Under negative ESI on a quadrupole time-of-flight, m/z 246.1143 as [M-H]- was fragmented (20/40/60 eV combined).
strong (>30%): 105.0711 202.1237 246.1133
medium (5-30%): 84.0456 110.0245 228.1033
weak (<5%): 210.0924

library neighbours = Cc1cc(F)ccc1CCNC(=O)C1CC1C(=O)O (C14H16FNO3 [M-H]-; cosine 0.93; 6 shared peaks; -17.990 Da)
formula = C14H17NO3
fragments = 228.1033 C14H14NO2-; 202.1237 C13H16NO-; 110.0245 C5H4NO2-; 105.0711 C8H9-; 84.0456 C4H6NO-
smiles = Cc1ccc(CCNC(=O)C2CC2C(=O)O)cc1
